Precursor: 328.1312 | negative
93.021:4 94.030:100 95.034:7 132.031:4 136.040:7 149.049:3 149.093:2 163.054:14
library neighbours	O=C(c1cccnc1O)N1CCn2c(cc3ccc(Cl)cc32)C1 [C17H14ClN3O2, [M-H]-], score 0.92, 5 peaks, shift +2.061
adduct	[M-H]-
formula	C17H19N3O4
precursor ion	C17H18N3O4-
smiles	N1(C(=O)c2cc(C)oc2C)CCN(C(=O)c2ncccc2O)CC1
instrument	Bruker timsTOF Pro 2
collision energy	60 eV
ccs	185.2
